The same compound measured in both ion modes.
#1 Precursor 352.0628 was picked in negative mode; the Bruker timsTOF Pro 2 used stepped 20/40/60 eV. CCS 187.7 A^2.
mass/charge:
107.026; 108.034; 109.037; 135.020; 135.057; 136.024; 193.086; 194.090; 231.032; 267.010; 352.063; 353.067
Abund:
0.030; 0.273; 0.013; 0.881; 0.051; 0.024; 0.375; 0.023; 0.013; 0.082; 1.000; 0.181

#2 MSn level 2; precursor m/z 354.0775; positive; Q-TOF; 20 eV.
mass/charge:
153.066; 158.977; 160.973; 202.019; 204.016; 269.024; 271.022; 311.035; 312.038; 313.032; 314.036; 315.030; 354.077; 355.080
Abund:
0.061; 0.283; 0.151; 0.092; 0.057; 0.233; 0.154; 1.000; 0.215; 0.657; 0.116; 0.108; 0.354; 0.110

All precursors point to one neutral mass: 353.0701 from 352.0628 as [M-H]-, 353.0702 from 354.0775 as [M+H]+.
formula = C16H17Cl2N3O2
fragments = from the [M+H]+ precursor, 311.035 C14H13Cl2N2O2+; 269.024 C12H11Cl2N2O+; 158.977 C7H5Cl2+; 153.066 C7H9N2O2+
smiles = c1cc(Cl)c(Cl)cc1Cn1cc(NC(=O)CC(C)N)ccc1=O
